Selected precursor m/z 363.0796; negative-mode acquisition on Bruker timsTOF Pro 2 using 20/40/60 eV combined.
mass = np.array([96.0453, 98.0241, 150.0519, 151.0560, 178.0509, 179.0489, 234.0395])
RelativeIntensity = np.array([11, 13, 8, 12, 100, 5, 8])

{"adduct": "[M-H]-", "neutral_mass": "364.0871", "formula": "C17H14F2N2O5", "smiles": "O=C(O)c1ccc(CNC(=O)C2CC(=O)N(c3ccc(F)cc3F)C2)o1"}
